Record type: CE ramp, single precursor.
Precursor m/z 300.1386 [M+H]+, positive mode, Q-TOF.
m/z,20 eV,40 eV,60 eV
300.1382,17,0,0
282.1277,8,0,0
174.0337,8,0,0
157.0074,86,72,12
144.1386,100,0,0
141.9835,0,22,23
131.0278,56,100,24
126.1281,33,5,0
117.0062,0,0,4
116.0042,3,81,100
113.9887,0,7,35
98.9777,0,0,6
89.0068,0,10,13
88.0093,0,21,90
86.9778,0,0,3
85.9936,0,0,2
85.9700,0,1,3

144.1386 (C8H18NO+) rules the low-energy spectrum, and 116.0042 (C3H4N2OS+) rules the high-energy one.
1. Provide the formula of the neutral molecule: C13H21N3O3S
2. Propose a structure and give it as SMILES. COc1cnc(NC(=O)NCC(O)C2CCCCC2)s1
3. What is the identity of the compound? 1-(2-cyclohexyl-2-hydroxyethyl)-3-(5-methoxy-1,3-thiazol-2-yl)urea
